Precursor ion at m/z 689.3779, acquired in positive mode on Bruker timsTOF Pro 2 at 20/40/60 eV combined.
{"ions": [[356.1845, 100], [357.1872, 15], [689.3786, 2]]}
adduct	[2M+Na]+
formula	C19H27NO4
